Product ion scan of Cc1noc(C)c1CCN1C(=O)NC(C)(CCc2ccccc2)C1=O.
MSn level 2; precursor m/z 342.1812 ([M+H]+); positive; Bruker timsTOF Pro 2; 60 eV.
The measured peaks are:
mass	rel. int.	Annotation
67.042	4	C4H5N+
80.050	2	C5H6N+
82.065	27	C5H8N+
91.055	100	C7H7+
105.071	2	C8H9+
124.076	2	C7H10NO+
131.086	11	C10H11+
Ion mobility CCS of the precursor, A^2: 171.4
